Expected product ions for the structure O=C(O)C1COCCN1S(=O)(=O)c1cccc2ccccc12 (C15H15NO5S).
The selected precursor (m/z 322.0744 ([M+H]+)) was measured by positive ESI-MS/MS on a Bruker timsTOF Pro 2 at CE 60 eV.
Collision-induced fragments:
                mz  RelativeIntensity
-------------------------------------
          109.1027               1.00
          120.0467               0.23
          127.0542               0.28
          153.0586               0.13
CCS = 174.9
